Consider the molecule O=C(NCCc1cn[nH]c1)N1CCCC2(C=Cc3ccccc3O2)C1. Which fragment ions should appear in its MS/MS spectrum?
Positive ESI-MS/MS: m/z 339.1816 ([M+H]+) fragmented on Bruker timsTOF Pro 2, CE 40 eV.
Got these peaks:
peaks:
  - mass: 82.066
    abundance: 3
    label: "C5H8N+"
  - mass: 84.081
    abundance: 5
    label: "C5H10N+"
  - mass: 91.055
    abundance: 5
    label: "C7H7+"
  - mass: 96.081
    abundance: 3
    label: "C6H10N+"
  - mass: 107.050
    abundance: 6
    label: "C7H7O+"
  - mass: 108.082
    abundance: 3
    label: "C7H10N+"
  - mass: 109.089
    abundance: 15
    label: "C7H11N+"
  - mass: 119.050
    abundance: 6
    label: "C8H7O+"
  - mass: 129.071
    abundance: 3
    label: "C10H9+"
  - mass: 131.050
    abundance: 3
    label: "C9H7O+"
  - mass: 144.058
    abundance: 2
  - mass: 157.066
    abundance: 9
    label: "C11H9O+"
  - mass: 172.077
    abundance: 2
    label: "C11H10NO+"
  - mass: 174.093
    abundance: 5
    label: "C11H12NO+"
  - mass: 184.113
    abundance: 4
    label: "C13H14N+"
  - mass: 185.097
    abundance: 4
    label: "C13H13O+"
  - mass: 200.108
    abundance: 8
    label: "C13H14NO+"
  - mass: 202.123
    abundance: 100
    label: "C13H16NO+"
  - mass: 228.103
    abundance: 6
    label: "C14H14NO2+"
CCS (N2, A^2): 176.9
